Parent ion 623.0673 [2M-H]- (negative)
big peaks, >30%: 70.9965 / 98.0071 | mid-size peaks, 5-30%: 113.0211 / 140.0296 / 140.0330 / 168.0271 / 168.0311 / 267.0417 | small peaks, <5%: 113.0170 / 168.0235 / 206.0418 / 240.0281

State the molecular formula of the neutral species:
C13H10F2N2O3S
Anyone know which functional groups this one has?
carboxylic acid, amide, benzene ring, thiazole, aryl fluoride
Resolved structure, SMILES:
Cc1ncsc1C(=O)NC(C(=O)O)c1ccc(F)c(F)c1
What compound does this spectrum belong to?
2-(3,4-difluorophenyl)-2-[(4-methyl-1,3-thiazol-5-yl)formamido]acetic acid
Instrument:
Bruker timsTOF Pro 2
Which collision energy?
60 eV
CCS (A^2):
233.5
